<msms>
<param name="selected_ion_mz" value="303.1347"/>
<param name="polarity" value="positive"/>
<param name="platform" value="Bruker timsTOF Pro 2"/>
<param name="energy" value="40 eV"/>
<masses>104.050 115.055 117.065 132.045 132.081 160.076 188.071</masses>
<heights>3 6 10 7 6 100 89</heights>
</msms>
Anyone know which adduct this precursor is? [M+H]+. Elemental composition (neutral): C16H18N2O4. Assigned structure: O=C(O)C1CCN(C(=O)c2cccc(N3CCCC3=O)c2)C1. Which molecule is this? 1-[3-(2-oxopyrrolidin-1-yl)benzoyl]pyrrolidine-3-carboxylic acid.
